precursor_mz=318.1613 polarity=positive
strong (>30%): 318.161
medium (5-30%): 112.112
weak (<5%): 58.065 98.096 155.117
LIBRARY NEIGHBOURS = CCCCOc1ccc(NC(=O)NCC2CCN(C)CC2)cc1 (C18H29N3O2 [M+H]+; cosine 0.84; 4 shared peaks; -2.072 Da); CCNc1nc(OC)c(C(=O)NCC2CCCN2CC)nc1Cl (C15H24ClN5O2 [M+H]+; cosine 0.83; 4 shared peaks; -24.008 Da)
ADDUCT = [M+H]+
CANDIDATE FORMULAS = C8H22F2N7O2P (-0.1 ppm), C17H20FN3O2 (+0.2 ppm), C11H26Cl2FN5 (-2.9 ppm), C20H19N3O (+3.8 ppm), C12H20F5N3O (+4.3 ppm); 15 CHNOPSFCl formulas within 5 ppm
FORMULA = C17H20FN3O2
FRAGMENTS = 112.112 C7H14N+
SMILES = CCN1CCCC1CNC(=O)c1cc(-c2ccccc2F)on1
INSTRUMENT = Orbitrap ID-X
COLLISION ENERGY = NCE 20%
